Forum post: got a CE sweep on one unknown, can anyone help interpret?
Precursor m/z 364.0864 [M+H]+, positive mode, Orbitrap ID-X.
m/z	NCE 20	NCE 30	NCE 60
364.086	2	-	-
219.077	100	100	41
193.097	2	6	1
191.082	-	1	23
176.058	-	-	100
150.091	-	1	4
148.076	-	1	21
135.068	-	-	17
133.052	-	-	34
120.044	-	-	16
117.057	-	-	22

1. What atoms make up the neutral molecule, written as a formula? C17H15ClFN3O3
2. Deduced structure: COc1ccc(C(=O)Nc2cccc(F)c2Cl)cc1N1CCNC1=O
